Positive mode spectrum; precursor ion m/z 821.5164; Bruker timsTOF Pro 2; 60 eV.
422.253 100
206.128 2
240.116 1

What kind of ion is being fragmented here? [2M+Na]+. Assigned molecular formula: C22H33N5O2. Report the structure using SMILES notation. CC(C)N1C(=O)NC2CN(C(=O)NC3CCCN(Cc4ccccc4)C3)CCC21.
